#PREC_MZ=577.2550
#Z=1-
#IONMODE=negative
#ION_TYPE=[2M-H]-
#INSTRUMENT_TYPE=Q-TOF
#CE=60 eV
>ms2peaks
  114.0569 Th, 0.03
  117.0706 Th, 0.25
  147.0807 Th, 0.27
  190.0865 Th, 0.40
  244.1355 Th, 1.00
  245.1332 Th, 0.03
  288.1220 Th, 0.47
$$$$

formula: C16H19NO4
fragments: 288.1220 C16H18NO4-; 244.1355 C15H18NO2-; 190.0865 C11H12NO2-
smiles: COc1cccc(C2CC2C(=O)N2CCC(C(=O)O)C2)c1
